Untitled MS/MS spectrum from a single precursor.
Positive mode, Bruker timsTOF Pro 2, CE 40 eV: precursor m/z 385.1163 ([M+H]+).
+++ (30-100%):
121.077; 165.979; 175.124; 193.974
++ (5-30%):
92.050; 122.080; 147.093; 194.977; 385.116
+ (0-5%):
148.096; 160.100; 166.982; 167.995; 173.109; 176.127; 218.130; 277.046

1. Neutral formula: C19H20N4OS2
2. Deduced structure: Cc1cccc(N2CCC(NC(=O)c3cnc(-c4ccsc4)s3)CC2)n1
